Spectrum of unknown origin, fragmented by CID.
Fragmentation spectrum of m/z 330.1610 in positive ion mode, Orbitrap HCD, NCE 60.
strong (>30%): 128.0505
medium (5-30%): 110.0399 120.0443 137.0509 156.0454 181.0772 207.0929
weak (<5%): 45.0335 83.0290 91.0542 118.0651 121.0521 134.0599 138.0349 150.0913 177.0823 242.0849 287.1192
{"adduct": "[M+H]+", "formula": "C18H20FN3O2", "smiles": "COc1ccccc1N1CCN(C(=O)c2ccc(F)c(C)n2)CC1"}
